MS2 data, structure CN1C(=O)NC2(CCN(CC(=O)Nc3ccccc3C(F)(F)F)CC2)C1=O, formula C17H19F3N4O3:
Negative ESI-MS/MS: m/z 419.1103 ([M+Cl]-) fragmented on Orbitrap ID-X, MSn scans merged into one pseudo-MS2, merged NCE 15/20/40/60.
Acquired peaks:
#m/z|rel. int.
160.038|1000
194.093|649
383.133|506
166.062|179
81.046|71
120.025|55
52.019|53
140.032|45
